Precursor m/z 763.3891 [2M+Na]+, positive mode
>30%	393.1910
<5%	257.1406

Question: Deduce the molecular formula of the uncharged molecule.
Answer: C20H26N4O3
Question: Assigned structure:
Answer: COc1ccc2c(c1)OCCN(C(=O)c1nnn(CC3CCCC3)c1C)C2
Question: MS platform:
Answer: Bruker timsTOF Pro 2
Question: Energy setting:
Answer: 60 eV
Question: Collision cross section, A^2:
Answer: 274.6
